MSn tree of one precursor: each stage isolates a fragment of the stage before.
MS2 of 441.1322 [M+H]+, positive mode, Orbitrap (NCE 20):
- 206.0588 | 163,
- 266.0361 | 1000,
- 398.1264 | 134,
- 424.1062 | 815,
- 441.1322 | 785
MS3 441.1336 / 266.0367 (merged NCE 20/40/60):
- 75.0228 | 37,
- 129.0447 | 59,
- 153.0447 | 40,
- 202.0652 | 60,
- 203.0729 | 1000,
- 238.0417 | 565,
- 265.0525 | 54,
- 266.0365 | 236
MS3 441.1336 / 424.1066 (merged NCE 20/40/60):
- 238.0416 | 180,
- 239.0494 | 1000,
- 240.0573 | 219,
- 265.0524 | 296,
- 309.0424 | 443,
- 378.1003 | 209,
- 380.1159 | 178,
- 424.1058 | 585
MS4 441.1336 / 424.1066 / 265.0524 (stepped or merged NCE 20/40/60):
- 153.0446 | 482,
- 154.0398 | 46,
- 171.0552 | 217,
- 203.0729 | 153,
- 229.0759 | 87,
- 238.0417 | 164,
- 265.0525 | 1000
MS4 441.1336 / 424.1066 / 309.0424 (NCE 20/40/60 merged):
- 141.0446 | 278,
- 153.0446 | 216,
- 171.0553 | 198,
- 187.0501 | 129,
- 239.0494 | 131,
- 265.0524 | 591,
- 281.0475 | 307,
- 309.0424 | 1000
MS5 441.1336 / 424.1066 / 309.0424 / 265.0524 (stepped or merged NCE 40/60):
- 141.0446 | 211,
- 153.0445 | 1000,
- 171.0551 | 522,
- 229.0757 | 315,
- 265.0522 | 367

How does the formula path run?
C22H22ClN4O4+, minus C6H13N3O3 gives C16H9ClNO+
C22H22ClN4O4+, minus H3N gives C22H19ClN3O4+, minus C6H9NO4 gives C16H10ClN2+
C22H22ClN4O4+, minus H3N gives C22H19ClN3O4+, minus C5H9NO2 gives C17H10ClN2O2+, minus CO2 gives C16H10ClN2+
FORMULA	C22H21ClN4O4
SMILES	NC(=O)NCCCC(NC(=O)c1cc(-c2ccc(Cl)cc2)nc2ccccc12)C(=O)O
NAME	EiM08-22269
